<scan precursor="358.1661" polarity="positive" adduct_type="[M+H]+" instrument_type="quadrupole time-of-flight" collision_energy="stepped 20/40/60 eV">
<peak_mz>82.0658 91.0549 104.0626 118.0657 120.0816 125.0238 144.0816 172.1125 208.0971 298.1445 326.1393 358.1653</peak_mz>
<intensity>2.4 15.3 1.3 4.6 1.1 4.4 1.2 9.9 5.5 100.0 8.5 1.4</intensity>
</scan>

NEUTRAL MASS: 357.1576
PRECURSOR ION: C20H24NO5+
FRAGMENTS: 326.1393 C19H20NO4+; 298.1445 C18H20NO3+; 208.0971 C11H14NO3+; 172.1125 C12H14N+; 91.0549 C7H7+
NEUTRAL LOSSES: CH4O (methanol) to 326.1393
DIAGNOSTIC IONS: 91.0549 = benzyl/tropylium
FORMULA: C20H23NO5
RDBE: 10
GROUPS: carboxylic acid, amide, methoxy, benzene ring, piperidine, furan
SMILES: COC(C(=O)N1CCC(Cc2occc2C(=O)O)CC1)c1ccccc1
